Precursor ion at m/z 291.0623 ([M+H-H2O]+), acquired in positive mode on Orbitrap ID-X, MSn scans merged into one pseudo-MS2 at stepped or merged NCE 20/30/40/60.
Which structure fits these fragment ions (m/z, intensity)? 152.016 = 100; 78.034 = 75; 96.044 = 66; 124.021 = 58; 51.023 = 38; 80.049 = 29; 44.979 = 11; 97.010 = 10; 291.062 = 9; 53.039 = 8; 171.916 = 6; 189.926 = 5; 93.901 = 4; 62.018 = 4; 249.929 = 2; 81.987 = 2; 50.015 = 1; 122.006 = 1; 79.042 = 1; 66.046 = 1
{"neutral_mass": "308.0653", "precursor_ion": "C14H15N2OS2+", "fragments": "152.016 C7H6NOS+, 124.021 C6H6NS+, 80.049 C5H6N+, 78.034 C5H4N+, 44.979 CHS+", "formula": "C14H16N2O2S2", "rdbe": "8", "groups": "amide; alcohol; thioether; pyridine; thiophene", "smiles": "CSc1ncccc1C(=O)NCC(C)(O)c1cccs1"}
